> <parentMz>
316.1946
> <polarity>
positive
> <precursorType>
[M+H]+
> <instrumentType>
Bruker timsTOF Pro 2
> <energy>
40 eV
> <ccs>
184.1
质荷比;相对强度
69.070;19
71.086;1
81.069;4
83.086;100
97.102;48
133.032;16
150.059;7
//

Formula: C16H29NO3S
Groups: amide; sulfone
Name: 4-butyl-N-[(1,1-dioxo-1lambda6-thiolan-3-yl)methyl]cyclohexane-1-carboxamide
Smiles: CCCCC1CCC(C(=O)NCC2CCS(=O)(=O)C2)CC1
